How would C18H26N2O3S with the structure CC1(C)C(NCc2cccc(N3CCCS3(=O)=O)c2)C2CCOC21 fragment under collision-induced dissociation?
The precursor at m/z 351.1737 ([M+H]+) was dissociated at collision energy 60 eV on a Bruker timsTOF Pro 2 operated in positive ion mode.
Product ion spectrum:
77.0390 65
79.0548 90
83.0496 38
91.0547 999
95.0861 40
97.0653 48
105.0703 44
107.0860 37
117.0576 74
118.0656 620
128.0625 52
129.0701 44
130.0659 75
131.0728 68
144.0812 37
210.0589 154
Collision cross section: 181.9
